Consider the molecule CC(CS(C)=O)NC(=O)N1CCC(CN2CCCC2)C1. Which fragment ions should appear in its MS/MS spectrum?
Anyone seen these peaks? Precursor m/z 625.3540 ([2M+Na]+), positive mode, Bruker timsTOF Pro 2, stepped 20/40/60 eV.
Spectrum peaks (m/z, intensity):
dominant (over 30%): [170.025 [C5H9NNaO2S+],324.172 [C14H27N3NaO2S+]]
minor (up to 5%): [260.174 [C13H23N3NaO+],625.355]
CCS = 256.8
